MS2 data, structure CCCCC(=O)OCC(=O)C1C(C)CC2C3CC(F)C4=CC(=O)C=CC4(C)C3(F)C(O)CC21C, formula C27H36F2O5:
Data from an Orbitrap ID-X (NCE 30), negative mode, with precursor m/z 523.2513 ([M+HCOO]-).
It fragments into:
Tall, 30-100%: [44.998, 101.060, 373.181]
Medium, 5-30%: [353.175]
Short, 0-5%: [359.165, 393.187, 457.238]
